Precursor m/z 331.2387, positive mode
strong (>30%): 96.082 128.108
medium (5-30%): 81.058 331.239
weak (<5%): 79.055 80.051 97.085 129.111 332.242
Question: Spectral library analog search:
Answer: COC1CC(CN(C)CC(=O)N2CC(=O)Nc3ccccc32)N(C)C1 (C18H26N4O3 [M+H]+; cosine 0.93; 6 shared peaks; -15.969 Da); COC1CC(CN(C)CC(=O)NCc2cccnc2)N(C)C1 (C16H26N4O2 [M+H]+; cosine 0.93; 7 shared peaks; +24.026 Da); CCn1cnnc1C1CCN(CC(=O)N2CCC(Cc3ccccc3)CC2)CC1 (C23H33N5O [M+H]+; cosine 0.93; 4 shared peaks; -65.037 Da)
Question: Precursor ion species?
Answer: [M+H]+
Question: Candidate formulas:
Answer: C13H30N8S (0.0 ppm), C17H31FN2O3 (-1.4 ppm), C20H30N2O2 (+2.1 ppm), C15H31ClN6 (+4.7 ppm), C17H34N2O2S (-8.1 ppm); 13 CHNOPSFCl formulas within 10 ppm
Question: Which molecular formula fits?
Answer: C20H30N2O2
Question: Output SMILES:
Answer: COC1CN(C)C(C)(C(=O)N2CCC(Cc3ccccc3)CC2)C1
Question: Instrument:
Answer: Bruker timsTOF Pro 2
Question: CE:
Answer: stepped 20/40/60 eV
Question: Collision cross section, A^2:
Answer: 185.1
